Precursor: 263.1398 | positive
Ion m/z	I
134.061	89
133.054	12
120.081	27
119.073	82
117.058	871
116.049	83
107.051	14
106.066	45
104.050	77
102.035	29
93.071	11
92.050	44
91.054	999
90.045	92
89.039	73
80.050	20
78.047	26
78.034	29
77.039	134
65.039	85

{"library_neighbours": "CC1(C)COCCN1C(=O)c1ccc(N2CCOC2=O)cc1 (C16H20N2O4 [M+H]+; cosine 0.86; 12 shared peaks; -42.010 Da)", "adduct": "[M+H]+", "formula": "C14H18N2O3", "smiles": "COC(=O)CNc1cc(C(=O)NC2CC2)ccc1C", "instrument": "Bruker timsTOF Pro 2", "collision_energy": "60 eV", "ccs": "160.5"}
